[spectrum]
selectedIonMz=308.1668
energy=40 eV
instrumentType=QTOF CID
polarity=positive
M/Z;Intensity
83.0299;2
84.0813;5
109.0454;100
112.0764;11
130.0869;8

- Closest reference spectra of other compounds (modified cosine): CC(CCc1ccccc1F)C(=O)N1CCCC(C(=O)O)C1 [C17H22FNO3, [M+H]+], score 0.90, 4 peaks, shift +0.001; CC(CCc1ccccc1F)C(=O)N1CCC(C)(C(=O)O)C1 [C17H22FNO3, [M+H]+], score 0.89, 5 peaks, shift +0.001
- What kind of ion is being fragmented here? [M+H]+
- Molecular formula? C17H22FNO3
- Note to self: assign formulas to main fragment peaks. 130.0869 C6H12NO2+, 112.0764 C6H10NO+, 109.0454 C7H6F+
- Going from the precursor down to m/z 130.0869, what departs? C11H11FO
- Connectivity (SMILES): CC(CCc1ccccc1F)C(=O)N1CCC(C(=O)O)CC1
